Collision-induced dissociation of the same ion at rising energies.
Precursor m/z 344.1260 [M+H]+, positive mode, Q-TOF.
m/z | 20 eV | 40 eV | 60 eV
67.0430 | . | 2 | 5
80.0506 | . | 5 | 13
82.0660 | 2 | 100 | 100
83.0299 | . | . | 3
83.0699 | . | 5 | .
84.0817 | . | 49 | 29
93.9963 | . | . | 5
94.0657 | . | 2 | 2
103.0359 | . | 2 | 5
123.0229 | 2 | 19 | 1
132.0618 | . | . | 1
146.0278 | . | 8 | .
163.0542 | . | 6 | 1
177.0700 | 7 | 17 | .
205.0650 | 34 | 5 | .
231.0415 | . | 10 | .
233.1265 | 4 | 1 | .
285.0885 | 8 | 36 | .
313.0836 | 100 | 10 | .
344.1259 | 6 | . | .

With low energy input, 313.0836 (C11H16F3N2O3S+) is the prominent product ion; with high energy input, 82.0660 (C5H8N+) is.
Q: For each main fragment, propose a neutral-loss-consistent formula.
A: 313.0836 C11H16F3N2O3S+, 285.0885 C10H16F3N2O2S+, 205.0650 C7H13N2O3S+, 177.0700 C6H13N2O2S+, 84.0817 C5H10N+, 82.0660 C5H8N+
Q: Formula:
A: C12H20F3N3O3S
Q: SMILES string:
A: CNS(=O)(=O)N1CCC(C(=O)NC2(C(F)(F)F)CCC2)CC1
